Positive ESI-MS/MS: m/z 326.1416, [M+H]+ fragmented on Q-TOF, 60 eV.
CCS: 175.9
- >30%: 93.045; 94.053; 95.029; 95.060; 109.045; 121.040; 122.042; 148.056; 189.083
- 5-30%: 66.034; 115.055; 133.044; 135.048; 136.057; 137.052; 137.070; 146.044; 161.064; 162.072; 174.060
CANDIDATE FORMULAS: C17H16FN5O (+1.3 ppm), C13H25Cl2N3O2 (+6.0 ppm), C13H22ClF2N3O2 (-7.8 ppm), C10H21FN5O4P (+8.6 ppm); 40 CHNOPSFCl formulas within 10 ppm
FORMULA: C17H16FN5O
DIAGNOSTIC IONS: 109.045 = fluorobenzyl
RDBE: 12
SMILES: Cc1nnccc1C(=O)NCCc1ccn(-c2ccc(F)cc2)n1
